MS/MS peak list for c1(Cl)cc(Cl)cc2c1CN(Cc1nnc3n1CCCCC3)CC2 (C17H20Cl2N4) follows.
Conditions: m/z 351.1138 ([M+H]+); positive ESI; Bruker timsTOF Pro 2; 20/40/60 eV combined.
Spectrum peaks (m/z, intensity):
m/z 351.1139,65 214.0192,100 212.0039,2 187.0083,3 184.9929,3 179.0499,6 178.0427,8 172.9925,4 151.0311,3 150.0241,4 144.0816,2 138.1037,9 115.0549,3.
